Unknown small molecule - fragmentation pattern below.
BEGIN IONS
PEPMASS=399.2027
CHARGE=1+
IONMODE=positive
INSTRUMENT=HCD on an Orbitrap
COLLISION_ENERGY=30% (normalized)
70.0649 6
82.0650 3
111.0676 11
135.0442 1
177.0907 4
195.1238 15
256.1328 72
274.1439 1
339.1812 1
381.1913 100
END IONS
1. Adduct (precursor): [M+H]+
2. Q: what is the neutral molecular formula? C21H26N4O4
3. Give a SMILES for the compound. CC(=O)Nc1cnn(C2CCN(C(=O)COc3cccc4c3OC(C)(C)C4)C2)c1
